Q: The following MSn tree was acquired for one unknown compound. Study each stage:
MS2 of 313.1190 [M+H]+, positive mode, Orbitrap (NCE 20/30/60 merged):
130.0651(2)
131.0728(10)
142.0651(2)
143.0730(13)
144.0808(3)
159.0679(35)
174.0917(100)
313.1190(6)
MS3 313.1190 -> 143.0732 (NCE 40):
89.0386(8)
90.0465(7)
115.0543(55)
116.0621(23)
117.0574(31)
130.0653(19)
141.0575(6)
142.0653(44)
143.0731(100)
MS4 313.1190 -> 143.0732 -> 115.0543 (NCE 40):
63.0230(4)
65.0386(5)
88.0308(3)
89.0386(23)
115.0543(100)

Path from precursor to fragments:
C17H17N2O4+ -(C7H8NO4)-> C10H9N+ -(CH2N)-> C9H7+
1. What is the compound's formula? C17H16N2O4
2. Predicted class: Indoles
3. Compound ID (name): Piromelatine
4. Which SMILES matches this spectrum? O=c1ccoc(C(=O)NCCc2c[nH]c3ccc(OC)cc23)c1
